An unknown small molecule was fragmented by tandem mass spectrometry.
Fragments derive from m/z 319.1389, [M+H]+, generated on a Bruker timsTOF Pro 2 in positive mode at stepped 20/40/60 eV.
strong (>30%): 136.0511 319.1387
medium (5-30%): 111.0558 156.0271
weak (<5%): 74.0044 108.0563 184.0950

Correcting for [M+H]+, the parent compound comes out at 319.1389 - 1.0073 = 318.1316 Da.
Taking C13H17F3N4O2 from the 46 candidates at 10 ppm (+4.0 ppm error, RDBE 6).
Fragments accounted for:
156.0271 C4H5F3NO2+, loss of C9H13N3
136.0511 C6H6N3O+, loss of C7H12F3NO
111.0558 C5H7N2O+, loss of C8H11F3N2O
Cleavage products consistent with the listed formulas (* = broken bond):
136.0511 *C(=O)Nc1ccnnc1C
Name: 2,2-dimethyl-N-(3-methylpyridazin-4-yl)-6-(trifluoromethyl)morpholine-4-carboxamide; Formula: C13H17F3N4O2; SMILES: Cc1nnccc1NC(=O)N1CC(C(F)(F)F)OC(C)(C)C1
